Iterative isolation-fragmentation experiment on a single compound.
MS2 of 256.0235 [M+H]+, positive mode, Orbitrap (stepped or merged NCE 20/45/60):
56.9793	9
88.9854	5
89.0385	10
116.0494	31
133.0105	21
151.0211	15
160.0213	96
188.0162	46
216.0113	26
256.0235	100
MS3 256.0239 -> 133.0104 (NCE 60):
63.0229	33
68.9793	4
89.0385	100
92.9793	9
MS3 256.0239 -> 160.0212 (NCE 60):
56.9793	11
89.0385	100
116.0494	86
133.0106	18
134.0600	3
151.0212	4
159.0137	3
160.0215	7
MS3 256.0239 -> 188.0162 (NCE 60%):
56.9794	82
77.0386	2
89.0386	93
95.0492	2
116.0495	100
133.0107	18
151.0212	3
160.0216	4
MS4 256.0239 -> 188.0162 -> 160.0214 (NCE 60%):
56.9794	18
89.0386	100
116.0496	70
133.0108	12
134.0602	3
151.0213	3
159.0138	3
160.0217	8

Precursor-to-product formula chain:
C11H8F2NO2S+ -(C2H2F2O2)-> C9H6NS+
C11H8F2NO2S+ -(CH2F2O)-> C10H6NOS+ -(CO)-> C9H6NS+
Question: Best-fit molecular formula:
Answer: C11H7F2NO2S
Question: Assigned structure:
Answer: O=C(O)c1sc(-c2ccccc2)nc1C(F)F
